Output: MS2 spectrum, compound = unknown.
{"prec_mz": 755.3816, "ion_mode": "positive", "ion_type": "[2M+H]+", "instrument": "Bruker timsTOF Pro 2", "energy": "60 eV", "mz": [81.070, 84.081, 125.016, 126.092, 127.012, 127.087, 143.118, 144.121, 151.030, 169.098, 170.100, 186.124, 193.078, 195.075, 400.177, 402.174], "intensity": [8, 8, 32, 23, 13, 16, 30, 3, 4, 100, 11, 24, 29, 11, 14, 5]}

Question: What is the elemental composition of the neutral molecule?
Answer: C20H28ClN3O2
Question: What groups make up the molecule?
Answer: amide; urea; benzene ring; piperidine; aryl chloride
Question: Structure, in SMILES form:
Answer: C(=O)(NC1CCN(C(C)=O)CC1)NC(c1cccc(Cl)c1)C1CCCC1
